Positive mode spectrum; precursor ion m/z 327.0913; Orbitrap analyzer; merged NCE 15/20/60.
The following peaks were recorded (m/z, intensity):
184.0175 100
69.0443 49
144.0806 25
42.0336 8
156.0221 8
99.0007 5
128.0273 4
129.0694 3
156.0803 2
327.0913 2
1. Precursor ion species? [M+H]+
2. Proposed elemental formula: C16H14N4O2S
3. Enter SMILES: c1ccc2ccc(NC(=O)CSc3nc(=O)c(C)n[nH]3)cc2c1
